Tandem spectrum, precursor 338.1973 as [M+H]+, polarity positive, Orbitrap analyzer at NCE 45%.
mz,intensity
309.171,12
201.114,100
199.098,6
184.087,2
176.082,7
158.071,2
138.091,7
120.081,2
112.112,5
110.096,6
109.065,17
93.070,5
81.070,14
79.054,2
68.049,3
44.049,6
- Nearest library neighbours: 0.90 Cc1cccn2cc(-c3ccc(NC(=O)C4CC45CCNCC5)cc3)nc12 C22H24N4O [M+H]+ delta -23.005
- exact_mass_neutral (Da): 337.1903
- Which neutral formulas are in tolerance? C19H31NS2 (+0.7 ppm), C19H23N5O (-0.7 ppm), C11H25ClFN9 (-1.6 ppm), C18H27NO5 (+3.3 ppm); 11 CHNOPSFCl formulas within 5 ppm
- Formula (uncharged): C19H23N5O
- Resolved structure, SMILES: O=C(C1CC12CCNCC2)N1CCn2c(nnc2-c2ccccc2)C1
